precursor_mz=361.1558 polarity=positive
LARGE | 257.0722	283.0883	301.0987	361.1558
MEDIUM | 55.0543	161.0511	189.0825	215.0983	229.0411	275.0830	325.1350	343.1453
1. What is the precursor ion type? [M+H]+
2. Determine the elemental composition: C19H21FN2O4
3. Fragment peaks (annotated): 343.1453 C19H20FN2O3+; 325.1350 C19H18FN2O2+; 301.0987 C16H14FN2O3+; 283.0883 C16H12FN2O2+; 275.0830 C14H12FN2O3+; 257.0722 C14H10FN2O2+; 229.0411 C12H6FN2O2+; 55.0543 C4H7+
4. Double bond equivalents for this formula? 10
5. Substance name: nadifloxacin
6. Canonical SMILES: CC1CCc2c(N3CCC(O)CC3)c(F)cc3c(=O)c(C(=O)O)cn1c23
7. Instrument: Orbitrap ID-X
8. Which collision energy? 60% (normalized)
